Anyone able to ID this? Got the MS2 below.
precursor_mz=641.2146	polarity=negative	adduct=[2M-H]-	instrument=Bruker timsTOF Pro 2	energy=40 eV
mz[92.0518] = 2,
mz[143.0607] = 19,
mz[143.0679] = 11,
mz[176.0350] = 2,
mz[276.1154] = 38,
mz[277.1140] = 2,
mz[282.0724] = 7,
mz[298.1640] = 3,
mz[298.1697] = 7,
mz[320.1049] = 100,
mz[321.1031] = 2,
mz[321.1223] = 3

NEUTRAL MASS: 321.1113
PRECURSOR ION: C36H29N6O6-
FRAGMENTS: 320.1049 C18H14N3O3-; 276.1154 C17H14N3O-; 143.0607 C9H7N2-
FORMULA: C18H15N3O3
RDBE: 13
GROUPS: carboxylic acid, amide, benzene ring, pyrazole
SMILES: Cc1ccc(C(=O)O)cc1NC(=O)c1cnn(-c2ccccc2)c1
NAME: 4-methyl-3-(1-phenyl-1H-pyrazole-4-amido)benzoic acid
